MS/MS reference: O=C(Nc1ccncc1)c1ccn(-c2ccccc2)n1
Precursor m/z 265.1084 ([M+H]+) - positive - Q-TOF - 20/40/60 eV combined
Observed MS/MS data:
m/z:
265.109,171.056,96.045,116.050,142.053,89.039,145.076,121.040,77.040,115.042,118.065,170.072
Rel. Int.:
999,995,504,436,276,171,86,80,56,46,31,29
